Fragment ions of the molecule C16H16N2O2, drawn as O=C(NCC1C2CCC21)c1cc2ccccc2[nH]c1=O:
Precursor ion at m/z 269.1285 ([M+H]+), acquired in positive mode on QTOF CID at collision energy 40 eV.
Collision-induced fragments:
≤ 5 %: 144.0449 [C9H6NO+]; 158.0607; 171.0555 [C10H7N2O+] | 5–30 %: 79.0548 [C6H7+]; 81.0700 [C6H9+]; 116.0506 [C8H6N+]; 128.0505 [C9H6N+] | > 30 %: 172.0401 [C10H6NO2+]
Ion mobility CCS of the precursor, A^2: 161.5
